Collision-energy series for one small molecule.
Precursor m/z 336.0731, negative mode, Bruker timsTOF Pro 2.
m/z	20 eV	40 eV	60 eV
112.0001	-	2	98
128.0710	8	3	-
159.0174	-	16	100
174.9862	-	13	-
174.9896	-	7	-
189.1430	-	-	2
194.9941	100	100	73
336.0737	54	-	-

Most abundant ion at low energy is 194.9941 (C6H3ClF3N2-); at high energy it is 159.0174 (C6H2F3N2-).
1. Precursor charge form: [M-H]-
2. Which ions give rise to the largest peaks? 194.9941 C6H3ClF3N2-; 174.9862 C6H2ClF2N2-; 159.0174 C6H2F3N2-
3. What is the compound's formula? C13H15ClF3N3O2
4. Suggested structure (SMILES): C1CN(C(=O)CCNc2ncc(C(F)(F)F)cc2Cl)CCO1
